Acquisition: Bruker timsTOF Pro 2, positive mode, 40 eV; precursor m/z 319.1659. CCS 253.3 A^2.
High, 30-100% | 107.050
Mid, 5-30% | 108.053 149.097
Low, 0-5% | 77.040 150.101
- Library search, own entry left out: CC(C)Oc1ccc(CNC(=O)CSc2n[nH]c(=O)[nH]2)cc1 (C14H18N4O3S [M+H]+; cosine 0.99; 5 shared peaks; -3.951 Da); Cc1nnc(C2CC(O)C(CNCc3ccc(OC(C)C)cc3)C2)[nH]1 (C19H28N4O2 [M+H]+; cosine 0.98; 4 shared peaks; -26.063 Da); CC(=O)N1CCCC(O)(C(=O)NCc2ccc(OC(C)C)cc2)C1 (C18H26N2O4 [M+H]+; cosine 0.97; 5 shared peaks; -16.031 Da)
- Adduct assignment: [M+H]+
- What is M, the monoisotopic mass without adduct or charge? 318.1580
- Give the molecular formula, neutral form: C17H22N2O4
- SMILES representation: CCCOc1ccc(CNC(=O)CCN2C(=O)CCC2=O)cc1
